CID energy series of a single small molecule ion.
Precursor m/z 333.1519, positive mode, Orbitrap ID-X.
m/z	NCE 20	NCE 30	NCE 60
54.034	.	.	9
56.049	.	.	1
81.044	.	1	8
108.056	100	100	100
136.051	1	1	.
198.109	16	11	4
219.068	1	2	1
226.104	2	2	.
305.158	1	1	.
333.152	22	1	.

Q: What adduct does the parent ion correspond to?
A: [M+H]+
Q: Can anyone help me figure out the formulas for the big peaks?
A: 198.109 C11H14F2N+; 108.056 C5H6N3+
Q: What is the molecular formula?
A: C17H18F2N4O
Q: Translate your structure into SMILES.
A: O=C(C1NCc2[nH]ncc21)N1CCC(c2cccc(F)c2F)CC1
